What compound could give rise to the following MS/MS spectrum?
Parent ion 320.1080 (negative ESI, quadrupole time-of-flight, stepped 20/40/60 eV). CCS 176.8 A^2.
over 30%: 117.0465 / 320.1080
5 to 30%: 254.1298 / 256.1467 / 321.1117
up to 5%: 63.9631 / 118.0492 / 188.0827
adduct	[M-H]-
formula	C15H19N3O3S
smiles	CC(C(=O)NCC1CCS(=O)(=O)C1)n1cnc2ccccc21
